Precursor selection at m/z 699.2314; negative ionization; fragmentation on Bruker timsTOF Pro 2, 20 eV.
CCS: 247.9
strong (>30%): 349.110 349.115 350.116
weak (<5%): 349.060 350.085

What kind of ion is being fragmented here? [2M-H]-. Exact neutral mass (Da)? 350.1190. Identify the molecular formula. C16H16F2N4O3.
